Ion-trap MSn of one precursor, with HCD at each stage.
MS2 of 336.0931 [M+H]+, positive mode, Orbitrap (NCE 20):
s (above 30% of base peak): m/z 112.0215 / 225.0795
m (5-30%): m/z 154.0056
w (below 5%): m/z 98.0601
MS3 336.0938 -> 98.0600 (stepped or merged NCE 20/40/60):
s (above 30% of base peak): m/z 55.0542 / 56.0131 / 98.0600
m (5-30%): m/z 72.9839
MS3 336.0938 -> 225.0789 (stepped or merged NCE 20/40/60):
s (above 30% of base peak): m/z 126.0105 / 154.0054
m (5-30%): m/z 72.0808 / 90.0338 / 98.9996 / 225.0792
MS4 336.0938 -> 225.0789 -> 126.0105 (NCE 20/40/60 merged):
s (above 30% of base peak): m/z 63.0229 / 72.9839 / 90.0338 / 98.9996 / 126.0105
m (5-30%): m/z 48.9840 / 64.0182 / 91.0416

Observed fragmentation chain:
C16H19ClN3OS+ -(C11H11ClN2S)-> C5H8NO+
C16H19ClN3OS+ -(C5H5NS)-> C11H14ClN2O+ -(C5H9NO)-> C6H5ClN+
Anyone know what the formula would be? C16H18ClN3OS
Top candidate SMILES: Cc1ncc(CNc2ccc(Cl)cc2C(=O)N2CCCC2)s1
